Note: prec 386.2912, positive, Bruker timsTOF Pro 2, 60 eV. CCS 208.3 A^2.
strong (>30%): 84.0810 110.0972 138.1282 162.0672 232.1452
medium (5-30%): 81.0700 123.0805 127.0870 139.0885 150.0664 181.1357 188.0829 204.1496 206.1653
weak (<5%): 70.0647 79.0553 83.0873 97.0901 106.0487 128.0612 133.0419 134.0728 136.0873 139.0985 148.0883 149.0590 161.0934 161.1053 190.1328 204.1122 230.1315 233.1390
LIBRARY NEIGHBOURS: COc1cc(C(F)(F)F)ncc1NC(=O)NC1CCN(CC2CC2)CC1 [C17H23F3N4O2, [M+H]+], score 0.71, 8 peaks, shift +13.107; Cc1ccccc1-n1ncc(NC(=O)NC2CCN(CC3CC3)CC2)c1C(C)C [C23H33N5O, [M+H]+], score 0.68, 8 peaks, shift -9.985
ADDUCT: [M+H]+
FORMULA: C22H35N5O
FRAGMENTS: 232.1452 C13H18N3O+; 204.1496 C12H18N3+; 162.0672 C8H8N3O+; 150.0664 C7H8N3O+; 138.1282 C9H16N+; 127.0870 C6H11N2O+; 110.0972 C7H12N+; 84.0810 C5H10N+
DIAGNOSTIC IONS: 84.0810 = tetrahydropyridinium (piperidine type)
SMILES: Cc1cc(NC(=O)NC2CCN(C3CCC3)CC2)cnc1N1CCCCC1C
